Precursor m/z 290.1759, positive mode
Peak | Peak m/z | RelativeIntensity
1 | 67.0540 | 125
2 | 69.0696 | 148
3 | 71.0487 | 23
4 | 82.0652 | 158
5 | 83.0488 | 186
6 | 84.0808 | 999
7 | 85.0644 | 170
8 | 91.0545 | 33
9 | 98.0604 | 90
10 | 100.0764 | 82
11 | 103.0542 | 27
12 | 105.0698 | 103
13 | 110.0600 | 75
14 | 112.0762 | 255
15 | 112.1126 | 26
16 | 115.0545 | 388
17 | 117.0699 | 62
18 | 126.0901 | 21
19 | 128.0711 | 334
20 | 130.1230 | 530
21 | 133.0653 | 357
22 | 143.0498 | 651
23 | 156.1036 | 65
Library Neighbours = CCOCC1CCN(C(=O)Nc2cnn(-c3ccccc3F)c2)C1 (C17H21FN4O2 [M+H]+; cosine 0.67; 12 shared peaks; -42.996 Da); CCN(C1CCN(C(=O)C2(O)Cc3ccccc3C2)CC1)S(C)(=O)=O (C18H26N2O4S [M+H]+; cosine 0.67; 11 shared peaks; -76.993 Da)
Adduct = [M+H]+
Neutral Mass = 289.1678
Formula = C17H23NO3
Precursor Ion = C17H24NO3+
Fragments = 143.0498 C10H7O+; 133.0653 C9H9O+; 130.1230 C7H16NO+; 128.0711 C6H10NO2+; 115.0545 C9H7+; 112.0762 C6H10NO+; 84.0808 C5H10N+; 83.0488 C5H7O+
Smiles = c12ccccc1CC(O)(C(=O)N1CCC(COCC)C1)C2
Name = 2-[3-(ethoxymethyl)pyrrolidine-1-carbonyl]-2,3-dihydro-1H-inden-2-ol
Instrument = Bruker timsTOF Pro 2
Collision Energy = 40 eV
Ccs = 166.2
